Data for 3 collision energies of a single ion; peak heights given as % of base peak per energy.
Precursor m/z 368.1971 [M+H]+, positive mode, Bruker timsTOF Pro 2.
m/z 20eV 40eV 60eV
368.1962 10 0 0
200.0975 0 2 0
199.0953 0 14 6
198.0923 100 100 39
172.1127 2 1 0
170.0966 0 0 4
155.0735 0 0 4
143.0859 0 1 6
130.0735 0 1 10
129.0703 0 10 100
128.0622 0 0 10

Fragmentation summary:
198.0923 C13H12NO+
What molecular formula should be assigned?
C21H25N3O3
SMILES:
Cc1cccc(-c2ccc(C(=O)NC3C(=O)NCC34CCOCC4)n2C)c1
